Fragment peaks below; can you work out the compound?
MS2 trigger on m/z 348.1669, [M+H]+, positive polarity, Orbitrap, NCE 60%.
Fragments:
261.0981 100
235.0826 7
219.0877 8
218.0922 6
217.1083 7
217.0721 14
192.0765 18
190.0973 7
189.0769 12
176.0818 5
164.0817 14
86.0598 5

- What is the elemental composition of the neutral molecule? C16H21N5O4
- Translate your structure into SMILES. Cc1oc2nc3c(c(=O)n(CCN4CCOCC4)c(=O)n3C)n2c1C
